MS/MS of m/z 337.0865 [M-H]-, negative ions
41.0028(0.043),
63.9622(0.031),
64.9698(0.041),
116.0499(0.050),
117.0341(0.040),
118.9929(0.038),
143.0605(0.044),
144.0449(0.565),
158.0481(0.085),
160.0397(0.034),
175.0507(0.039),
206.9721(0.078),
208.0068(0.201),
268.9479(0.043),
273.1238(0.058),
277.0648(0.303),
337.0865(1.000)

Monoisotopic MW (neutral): 338.0936
Proposed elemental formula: C15H18N2O5S
What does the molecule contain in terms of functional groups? ester, methoxy, sulfonamide, benzene ring
Identify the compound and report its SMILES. COC(=O)C(NS(=O)(=O)c1cnc(-c2ccccc2)o1)C(C)C
MS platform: Orbitrap ID-X
Which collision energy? merged NCE 20/30/60
